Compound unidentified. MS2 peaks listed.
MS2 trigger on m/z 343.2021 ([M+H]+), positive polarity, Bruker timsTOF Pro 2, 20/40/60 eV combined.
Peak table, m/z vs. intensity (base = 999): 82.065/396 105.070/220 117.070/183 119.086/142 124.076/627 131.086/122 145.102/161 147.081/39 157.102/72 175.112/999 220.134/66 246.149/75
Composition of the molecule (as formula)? C20H26N2O3. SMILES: Cc1ccc(C2(C(=O)NC(C)c3c(C)noc3C)CCOCC2)cc1.
